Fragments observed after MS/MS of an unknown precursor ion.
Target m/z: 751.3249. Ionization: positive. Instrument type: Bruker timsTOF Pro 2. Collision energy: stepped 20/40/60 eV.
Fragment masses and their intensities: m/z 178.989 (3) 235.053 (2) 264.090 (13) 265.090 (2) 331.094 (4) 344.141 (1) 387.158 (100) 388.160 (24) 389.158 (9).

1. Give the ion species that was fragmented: [2M+Na]+
2. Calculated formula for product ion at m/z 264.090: C9H15N5NaOS+
3. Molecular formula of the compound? C16H24N6O2S
4. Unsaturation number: 8
5. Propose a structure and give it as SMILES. CC(C)(C)c1cc(NC(=O)CSc2nnnn2C2CCCCC2)on1
